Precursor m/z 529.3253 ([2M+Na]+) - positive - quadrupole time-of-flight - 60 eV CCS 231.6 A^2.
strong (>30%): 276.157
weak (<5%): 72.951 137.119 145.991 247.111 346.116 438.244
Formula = C14H23NO3
Precursor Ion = C28H46N2NaO6+
Fragments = 276.157 C14H23NNaO3+
Groups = amide, alcohol
Smiles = O=C(CC1CCCCC1O)NC1CC2CCC1O2
